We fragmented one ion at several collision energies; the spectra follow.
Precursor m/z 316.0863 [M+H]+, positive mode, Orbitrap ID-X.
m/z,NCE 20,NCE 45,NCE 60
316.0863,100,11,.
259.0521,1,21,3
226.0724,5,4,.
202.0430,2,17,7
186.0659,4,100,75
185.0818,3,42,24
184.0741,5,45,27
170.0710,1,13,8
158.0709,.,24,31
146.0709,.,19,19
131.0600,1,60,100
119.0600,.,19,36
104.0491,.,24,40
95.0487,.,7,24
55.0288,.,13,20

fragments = 185.0818 C10H9N4+; 184.0741 C10H8N4+
formula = C14H13N5O2S
smiles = CC(=O)CSc1nnc(-c2cnn(-c3ccccc3)c2N)o1
